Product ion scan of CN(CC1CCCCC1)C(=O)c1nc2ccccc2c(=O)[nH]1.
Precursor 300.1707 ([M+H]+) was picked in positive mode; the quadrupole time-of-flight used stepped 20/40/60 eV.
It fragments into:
'300.1713' '100' C17H22N3O2+; '204.0774' '46' C10H10N3O2+; '186.0671' '23' C10H8N3O+; '173.0349' '3' C9H5N2O2+; '147.0551' '8' C8H7N2O+; '145.0402' '68' C8H5N2O+; '117.0453' '8' C7H5N2+; '97.1015' '6' C7H13+; '90.0343' '12'
